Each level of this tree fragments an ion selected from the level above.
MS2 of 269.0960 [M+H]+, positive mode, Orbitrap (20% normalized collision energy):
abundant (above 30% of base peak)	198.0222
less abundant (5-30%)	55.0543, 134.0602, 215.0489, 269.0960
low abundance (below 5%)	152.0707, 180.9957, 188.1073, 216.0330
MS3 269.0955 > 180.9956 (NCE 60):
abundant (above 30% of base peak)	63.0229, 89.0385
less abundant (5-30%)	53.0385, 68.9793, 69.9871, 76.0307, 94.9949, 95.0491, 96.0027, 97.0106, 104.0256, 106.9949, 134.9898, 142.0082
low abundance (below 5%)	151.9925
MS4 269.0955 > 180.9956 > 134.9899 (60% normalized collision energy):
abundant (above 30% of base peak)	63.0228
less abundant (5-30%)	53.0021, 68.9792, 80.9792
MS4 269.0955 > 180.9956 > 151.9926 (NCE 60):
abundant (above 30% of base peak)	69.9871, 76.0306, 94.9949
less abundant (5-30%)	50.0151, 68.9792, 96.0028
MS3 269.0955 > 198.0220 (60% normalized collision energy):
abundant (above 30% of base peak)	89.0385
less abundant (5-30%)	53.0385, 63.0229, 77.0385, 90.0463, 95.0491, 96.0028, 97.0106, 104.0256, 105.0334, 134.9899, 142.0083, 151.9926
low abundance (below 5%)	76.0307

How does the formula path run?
C12H17N2O3S+ -(C4H12N2)-> C8H5O3S+ -(CH2O2)-> C7H3OS+
C12H17N2O3S+ -(C4H12N2)-> C8H5O3S+ -(CHO)-> C7H4O2S+
C12H17N2O3S+ -(C4H9N)-> C8H8NO3S+
Provide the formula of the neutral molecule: C12H16N2O3S. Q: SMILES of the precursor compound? Cc1ccc(S(N)(=O)=O)c(C(=O)NCC2CC2)c1.
